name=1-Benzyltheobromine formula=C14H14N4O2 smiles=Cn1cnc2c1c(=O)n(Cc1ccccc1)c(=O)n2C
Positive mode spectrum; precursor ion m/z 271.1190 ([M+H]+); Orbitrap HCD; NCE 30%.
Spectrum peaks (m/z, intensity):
LARGE (30-100%)	91.054	138.066	271.119
MEDIUM (5-30%)	117.069	193.072	215.047
SMALL (0-5%)	110.071	197.036
